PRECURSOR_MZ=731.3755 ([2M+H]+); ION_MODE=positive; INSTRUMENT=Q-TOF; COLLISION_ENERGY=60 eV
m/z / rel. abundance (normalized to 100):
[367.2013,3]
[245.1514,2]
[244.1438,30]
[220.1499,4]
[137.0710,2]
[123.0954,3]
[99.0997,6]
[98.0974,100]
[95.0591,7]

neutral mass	365.1852
formula	C20H23N5O2
fragments	244.1438 C14H18N3O+; 98.0974 C6H12N+; 95.0591 C5H7N2+
smiles	Cn1cc(CC(=O)N2CCCCCC2c2noc(-c3ccccc3)n2)cn1
